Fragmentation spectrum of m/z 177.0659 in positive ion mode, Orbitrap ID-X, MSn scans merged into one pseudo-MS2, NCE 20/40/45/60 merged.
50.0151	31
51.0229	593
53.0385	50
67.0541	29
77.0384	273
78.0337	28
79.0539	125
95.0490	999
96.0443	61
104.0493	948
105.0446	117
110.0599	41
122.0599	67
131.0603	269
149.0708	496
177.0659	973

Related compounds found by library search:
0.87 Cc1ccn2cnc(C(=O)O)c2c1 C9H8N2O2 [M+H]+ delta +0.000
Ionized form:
[M+H]+
Neutral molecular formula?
C9H8N2O2
Major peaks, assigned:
149.0708 C8H9N2O+, 131.0603 C8H7N2+
Structural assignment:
Cc1ccn2cc(C(=O)O)nc2c1
